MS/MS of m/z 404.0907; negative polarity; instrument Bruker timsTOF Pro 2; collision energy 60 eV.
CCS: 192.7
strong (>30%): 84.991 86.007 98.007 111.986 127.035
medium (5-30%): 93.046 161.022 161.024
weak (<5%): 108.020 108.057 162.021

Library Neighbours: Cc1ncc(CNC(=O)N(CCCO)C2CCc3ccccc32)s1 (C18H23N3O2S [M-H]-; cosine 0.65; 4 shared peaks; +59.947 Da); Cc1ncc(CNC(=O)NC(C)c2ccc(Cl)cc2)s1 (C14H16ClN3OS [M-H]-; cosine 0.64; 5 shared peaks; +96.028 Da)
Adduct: [M+HCOO]-
Candidate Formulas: C18H18FN3S2 (-0.3 ppm), C15H16F3N3O2S (+2.7 ppm), C8H19ClF4N5O2P (+6.7 ppm); 108 CHNOPSFCl formulas within 10 ppm
Formula: C15H16F3N3O2S
Groups: urea, benzene ring, thiazole, trifluoromethyl
Smiles: Cc1ncc(CNC(=O)NC(C)c2ccc(OC(F)(F)F)cc2)s1
